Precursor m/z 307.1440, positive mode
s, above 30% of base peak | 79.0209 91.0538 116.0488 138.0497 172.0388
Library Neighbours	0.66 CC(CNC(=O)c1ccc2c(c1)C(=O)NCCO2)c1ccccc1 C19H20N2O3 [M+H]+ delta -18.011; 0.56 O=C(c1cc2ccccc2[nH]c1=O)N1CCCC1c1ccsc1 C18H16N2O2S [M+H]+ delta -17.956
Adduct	[M+H-H2O]+
Candidate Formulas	C19H20N2O3 (-0.3 ppm), C16H24ClF3O (+1.6 ppm), C11H24N4O5S (+1.7 ppm), C13H26Cl2N4O (-3.3 ppm); 20 CHNOPSFCl formulas within 5 ppm
Formula	C19H20N2O3
Fragments	172.0388 C10H6NO2+, 116.0488 C8H6N+, 91.0538 C7H7+
Smiles	CCCCN1C(=O)C(O)(CC(=O)c2cccnc2)c2ccccc21
Instrument	Orbitrap ID-X
Collision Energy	60% (normalized)
